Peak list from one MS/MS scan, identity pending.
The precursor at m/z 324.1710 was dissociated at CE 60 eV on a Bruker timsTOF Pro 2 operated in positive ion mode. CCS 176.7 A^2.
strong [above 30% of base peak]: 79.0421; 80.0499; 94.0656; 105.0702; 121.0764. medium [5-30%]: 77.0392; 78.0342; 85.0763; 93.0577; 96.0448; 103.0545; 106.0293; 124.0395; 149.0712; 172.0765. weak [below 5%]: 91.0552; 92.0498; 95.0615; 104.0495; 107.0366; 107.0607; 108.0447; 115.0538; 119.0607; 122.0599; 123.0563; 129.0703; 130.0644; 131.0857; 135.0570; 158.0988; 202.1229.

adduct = [M+H]+
formula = C19H21N3O2
smiles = Cc1ccccc1CC(=O)N1CCN(C(=O)c2ccncc2)CC1
